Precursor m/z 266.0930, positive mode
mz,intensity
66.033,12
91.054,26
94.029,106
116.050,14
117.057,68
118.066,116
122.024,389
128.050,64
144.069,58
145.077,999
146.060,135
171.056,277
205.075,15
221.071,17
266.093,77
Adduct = [M+H]+
Formula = C15H11N3O2
Precursor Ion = C15H12N3O2+
Fragments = 171.056 C10H7N2O+; 145.077 C9H9N2+; 144.069 C9H8N2+; 128.050 C9H6N+; 122.024 C6H4NO2+; 94.029 C5H4NO+
Smiles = O=C(Nc1cnc2ccccc2c1)c1ccc(O)nc1
Instrument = Bruker timsTOF Pro 2
Collision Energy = 40 eV
Ccs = 162.7
